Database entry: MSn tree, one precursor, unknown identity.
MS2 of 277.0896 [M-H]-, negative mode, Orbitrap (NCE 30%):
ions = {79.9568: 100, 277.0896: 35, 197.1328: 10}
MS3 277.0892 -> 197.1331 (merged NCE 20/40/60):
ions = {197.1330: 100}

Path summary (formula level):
C15H17O3S- -(O3S)-> C15H17-
Q: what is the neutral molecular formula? C15H18O3S
Structure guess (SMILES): Cc1cc(S(=O)(=O)O)c2c(C)ccc(C(C)C)cc1-2
Known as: Gualenic acid
